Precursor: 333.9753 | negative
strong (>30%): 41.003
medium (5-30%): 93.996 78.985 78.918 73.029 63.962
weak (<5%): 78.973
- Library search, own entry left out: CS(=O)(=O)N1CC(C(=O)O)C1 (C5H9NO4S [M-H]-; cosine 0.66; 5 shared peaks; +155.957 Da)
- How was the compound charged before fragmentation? [M-H]-
- Deduce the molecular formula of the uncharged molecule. C11H14BrNO4S
- What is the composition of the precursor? C11H13BrNO4S-
- Do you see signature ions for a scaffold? 78.918 = bromide
- Detected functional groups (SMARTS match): ester, methoxy, sulfonamide, benzene ring, aryl bromide
- Any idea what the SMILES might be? c1cc(Br)ccc1C(CC(=O)OC)NS(C)(=O)=O
- Instrument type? Orbitrap ID-X
- Which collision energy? NCE 60%
